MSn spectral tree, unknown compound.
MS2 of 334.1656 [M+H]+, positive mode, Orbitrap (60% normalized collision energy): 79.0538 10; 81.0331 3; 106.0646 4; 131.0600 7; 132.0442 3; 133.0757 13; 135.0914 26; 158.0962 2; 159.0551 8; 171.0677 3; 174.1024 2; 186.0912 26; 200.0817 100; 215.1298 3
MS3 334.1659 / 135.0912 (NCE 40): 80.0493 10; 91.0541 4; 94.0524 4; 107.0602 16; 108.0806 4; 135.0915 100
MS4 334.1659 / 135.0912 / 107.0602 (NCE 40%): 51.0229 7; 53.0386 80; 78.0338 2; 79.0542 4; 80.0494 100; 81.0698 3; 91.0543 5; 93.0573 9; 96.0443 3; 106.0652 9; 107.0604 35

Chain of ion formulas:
C19H20N5O+, minus C11H9N3O gives C8H11N2+, minus C2H4 gives C6H7N2+
- State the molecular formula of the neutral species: C19H19N5O
- SMILES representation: Cc1cc(NC(=O)c2ncnc3c2CCCC3)n(-c2ccccc2)n1
